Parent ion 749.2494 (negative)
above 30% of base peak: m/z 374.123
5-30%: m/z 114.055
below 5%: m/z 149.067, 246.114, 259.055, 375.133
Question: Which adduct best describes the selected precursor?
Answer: [2M-H]-
Question: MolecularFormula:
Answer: C17H20F3NO5
Question: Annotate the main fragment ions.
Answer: 374.123 C17H19F3NO5-; 114.055 C5H8NO2-
Question: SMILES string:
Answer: c1(OC)cc(CCC(=O)N2CCCC2C(=O)O)ccc1OCC(F)(F)F
Question: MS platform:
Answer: Bruker timsTOF Pro 2
Question: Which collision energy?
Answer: 40 eV
Question: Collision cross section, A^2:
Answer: 255.6
